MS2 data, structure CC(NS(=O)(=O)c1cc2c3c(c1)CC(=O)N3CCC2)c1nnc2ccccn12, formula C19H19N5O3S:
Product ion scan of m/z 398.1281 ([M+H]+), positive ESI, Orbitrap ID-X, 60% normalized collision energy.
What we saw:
93.0447:17 96.0443:10 111.0552:2 120.0556:100 146.0712:18 147.0665:2 148.0756:2 172.0757:34 188.0706:24 190.0862:3
